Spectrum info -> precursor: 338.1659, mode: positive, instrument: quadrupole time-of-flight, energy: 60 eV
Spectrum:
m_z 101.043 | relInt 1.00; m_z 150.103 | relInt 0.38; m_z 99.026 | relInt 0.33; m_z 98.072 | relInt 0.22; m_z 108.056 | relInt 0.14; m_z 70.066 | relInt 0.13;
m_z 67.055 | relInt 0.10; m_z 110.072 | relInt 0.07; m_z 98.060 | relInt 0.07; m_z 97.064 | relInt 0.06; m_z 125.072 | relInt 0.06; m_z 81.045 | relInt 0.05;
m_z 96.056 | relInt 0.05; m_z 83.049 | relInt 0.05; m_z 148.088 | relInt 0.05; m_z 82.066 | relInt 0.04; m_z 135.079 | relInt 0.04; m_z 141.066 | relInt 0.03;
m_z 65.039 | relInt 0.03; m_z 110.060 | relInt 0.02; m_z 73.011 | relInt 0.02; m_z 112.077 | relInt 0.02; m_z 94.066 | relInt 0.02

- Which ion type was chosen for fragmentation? [M+H]+
- Monoisotopic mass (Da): 337.1572
- What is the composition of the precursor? C15H24N5O2S+
- Seeing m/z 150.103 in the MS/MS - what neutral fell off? C7H12N2O2S
- Which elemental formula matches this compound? C15H23N5O2S
- How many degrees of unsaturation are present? 7
- Which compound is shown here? 1-[1-(1-methyl-1H-pyrazol-3-yl)-2-oxopiperidin-3-yl]-3-[(thiolan-3-yl)methyl]urea
- Which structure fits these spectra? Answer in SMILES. C1SCCC1CNC(=O)NC1CCCN(c2ccn(C)n2)C1=O
